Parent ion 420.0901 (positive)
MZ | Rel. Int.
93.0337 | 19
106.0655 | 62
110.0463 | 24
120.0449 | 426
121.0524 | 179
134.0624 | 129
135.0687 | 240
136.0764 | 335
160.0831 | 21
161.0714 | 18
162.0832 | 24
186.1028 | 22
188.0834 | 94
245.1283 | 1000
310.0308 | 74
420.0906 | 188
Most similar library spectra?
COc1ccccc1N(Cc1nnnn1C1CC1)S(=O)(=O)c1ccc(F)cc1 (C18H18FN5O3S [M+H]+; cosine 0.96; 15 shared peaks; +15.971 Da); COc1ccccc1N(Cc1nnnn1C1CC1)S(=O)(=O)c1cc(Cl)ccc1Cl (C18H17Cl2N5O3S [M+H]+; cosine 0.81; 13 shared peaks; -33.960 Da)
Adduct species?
[M+H]+
Formula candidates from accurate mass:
C9H18ClF4N5O7 (-0.6 ppm), C13H13ClF3N9O2 (-1.1 ppm), C18H18ClN5O3S (+2.2 ppm); 228 CHNOPSFCl formulas within 10 ppm
Which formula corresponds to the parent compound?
C18H18ClN5O3S
State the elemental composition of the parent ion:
C18H19ClN5O3S+
Substructure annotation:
methoxy, aniline nitrogen, sulfonamide, benzene ring, aryl chloride
Please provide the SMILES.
COc1ccccc1N(Cc1nnnn1C1CC1)S(=O)(=O)c1cccc(Cl)c1
MS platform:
Bruker timsTOF Pro 2
CE:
stepped 20/40/60 eV
Collision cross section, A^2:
188.6
